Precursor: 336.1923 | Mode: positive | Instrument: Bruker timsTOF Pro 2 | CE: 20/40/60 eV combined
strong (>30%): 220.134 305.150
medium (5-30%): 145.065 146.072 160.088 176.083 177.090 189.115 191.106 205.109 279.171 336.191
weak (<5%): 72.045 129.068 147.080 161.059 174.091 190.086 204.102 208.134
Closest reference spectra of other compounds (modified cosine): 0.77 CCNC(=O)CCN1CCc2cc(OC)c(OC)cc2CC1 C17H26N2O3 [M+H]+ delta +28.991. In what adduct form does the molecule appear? [M+H]+. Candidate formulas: C17H31ClFNS (+0.1 ppm), C17H25N3O4 (+1.5 ppm), C15H30FN3S2 (-4.5 ppm), C8H24F3N9S (+6.8 ppm); 27 CHNOPSFCl formulas within 10 ppm. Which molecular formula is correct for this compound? C17H25N3O4. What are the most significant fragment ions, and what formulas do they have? 305.150 C16H21N2O4+; 220.134 C13H18NO2+; 191.106 C12H15O2+. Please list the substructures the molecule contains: amide, imide, methoxy, tertiary amine, urea, benzene ring. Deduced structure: CNC(=O)NC(=O)CCN1CCc2cc(OC)c(OC)cc2CC1.
